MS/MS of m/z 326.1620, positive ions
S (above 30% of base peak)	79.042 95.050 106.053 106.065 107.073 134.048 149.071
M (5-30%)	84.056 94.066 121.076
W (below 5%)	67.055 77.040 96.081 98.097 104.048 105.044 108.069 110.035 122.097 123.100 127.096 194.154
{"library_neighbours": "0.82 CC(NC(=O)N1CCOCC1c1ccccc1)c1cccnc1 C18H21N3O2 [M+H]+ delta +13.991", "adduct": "[M+H]+", "neutral_mass": "325.1539", "formula": "C17H19N5O2", "fragments": "149.071 C8H9N2O+, 106.065 C7H8N+, 106.053 C6H6N2+, 95.050 C6H7O+, 79.042 C5H5N+", "groups": "urea, pyridine, furan, pyrazole", "smiles": "Cc1ccc(Cn2nccc2NC(=O)NC(C)c2ccncc2)o1", "name": "3-{1-[(5-methylfuran-2-yl)methyl]-1H-pyrazol-5-yl}-1-[1-(pyridin-4-yl)ethyl]urea", "instrument": "Bruker timsTOF Pro 2", "collision_energy": "60 eV", "ccs": "181.4"}
